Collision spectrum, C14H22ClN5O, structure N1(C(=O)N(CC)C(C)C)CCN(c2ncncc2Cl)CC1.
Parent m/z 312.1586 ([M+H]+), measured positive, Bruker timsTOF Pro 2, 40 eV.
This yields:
|Mass|norm. int.|
|:---|:---|
|156.0334|100|
|129.0221|68|
|130.0191|28|
|225.0551|22|
|72.0455|20|
|141.1033|20|
|199.0755|13|
|183.0446|11|
|183.1496|10|
|161.0827|9|
|114.0921|8|
|182.0494|8|
|197.0599|7|
|189.0780|5|
|102.0109|5|
|120.0558|4|
